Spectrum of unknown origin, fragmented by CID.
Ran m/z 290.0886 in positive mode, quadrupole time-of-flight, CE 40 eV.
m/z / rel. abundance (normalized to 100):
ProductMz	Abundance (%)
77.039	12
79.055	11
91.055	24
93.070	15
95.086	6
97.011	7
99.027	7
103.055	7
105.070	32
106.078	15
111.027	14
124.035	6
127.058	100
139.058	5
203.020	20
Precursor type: [M+H]+
Write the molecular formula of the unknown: C12H19NO3S2
Which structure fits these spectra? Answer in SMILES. CC1(O)CN(S(=O)(=O)c2ccc(C(C)(C)C)s2)C1
